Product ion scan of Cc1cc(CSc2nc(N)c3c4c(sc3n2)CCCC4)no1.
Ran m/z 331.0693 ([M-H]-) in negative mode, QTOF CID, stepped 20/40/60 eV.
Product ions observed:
m_z = { 82.030,150.038,174.013,176.042,177.049,202.045,236.033,331.069 };
I = { 6,30,13,15,12,49,63,100 };
label = ["C4H4NO-","","C8H4N3S-","C9H8N2S-","","C10H8N3S-","C10H10N3S2-","C15H15N4OS2-"]
Ion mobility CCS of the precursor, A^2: 180.5
